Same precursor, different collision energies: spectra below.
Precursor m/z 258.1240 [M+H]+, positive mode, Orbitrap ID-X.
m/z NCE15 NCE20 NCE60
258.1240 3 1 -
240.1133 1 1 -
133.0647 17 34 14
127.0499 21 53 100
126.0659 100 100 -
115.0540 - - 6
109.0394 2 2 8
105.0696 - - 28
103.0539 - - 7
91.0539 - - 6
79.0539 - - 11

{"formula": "C14H15N3O2", "smiles": "Cn1cnc(C(=O)NC2c3ccccc3CC2O)c1"}
